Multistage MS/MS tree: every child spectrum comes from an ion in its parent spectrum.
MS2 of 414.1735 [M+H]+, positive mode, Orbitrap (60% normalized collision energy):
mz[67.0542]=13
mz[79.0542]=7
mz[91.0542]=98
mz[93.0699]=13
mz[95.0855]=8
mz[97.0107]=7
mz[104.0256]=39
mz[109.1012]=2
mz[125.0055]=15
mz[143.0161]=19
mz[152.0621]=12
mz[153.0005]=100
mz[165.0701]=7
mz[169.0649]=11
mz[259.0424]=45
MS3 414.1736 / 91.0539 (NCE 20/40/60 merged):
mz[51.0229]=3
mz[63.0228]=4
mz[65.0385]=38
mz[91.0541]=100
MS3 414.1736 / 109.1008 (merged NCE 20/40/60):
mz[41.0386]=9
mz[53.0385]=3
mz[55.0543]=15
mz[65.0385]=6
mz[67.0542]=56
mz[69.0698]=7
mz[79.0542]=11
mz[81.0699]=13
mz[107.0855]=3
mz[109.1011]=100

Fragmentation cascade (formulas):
C23H28NO4S+, minus C16H21NO4S gives C7H7+
C23H28NO4S+, minus C15H15NO4S gives C8H13+
Q: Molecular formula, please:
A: C23H27NO4S
Q: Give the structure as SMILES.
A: c1cccc(CS(=O)(=O)c2cccc(C(=O)NCC3(C)CCOC3C3CC3)c2)c1
